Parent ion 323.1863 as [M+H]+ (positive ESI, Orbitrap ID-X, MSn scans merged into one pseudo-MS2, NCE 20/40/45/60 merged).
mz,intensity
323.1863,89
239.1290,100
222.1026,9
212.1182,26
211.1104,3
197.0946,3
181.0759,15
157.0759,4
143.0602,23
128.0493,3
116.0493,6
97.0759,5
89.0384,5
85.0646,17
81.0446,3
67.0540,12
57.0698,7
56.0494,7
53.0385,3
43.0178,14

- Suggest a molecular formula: C19H22N4O
- What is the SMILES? Cc1nc2c(-c3ccccc3)cnn2c(NCC2CCCO2)c1C
